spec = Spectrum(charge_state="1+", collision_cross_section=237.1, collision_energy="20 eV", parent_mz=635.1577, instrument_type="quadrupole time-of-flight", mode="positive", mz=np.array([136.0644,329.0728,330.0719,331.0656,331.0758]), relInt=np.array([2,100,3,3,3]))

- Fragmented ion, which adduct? [2M+Na]+
- What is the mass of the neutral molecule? 306.0838
- So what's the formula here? C15H15FN2O2S
- What's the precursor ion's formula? C30H30F2N4NaO4S2+
- Assigned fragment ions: 329.0728 C15H15FN2NaO2S+
- Compound: 3-ethyl-N-[4-fluoro-3-(methylcarbamoyl)phenyl]thiophene-2-carboxamide
- SMILES: C(C)c1ccsc1C(=O)Nc1ccc(F)c(C(=O)NC)c1
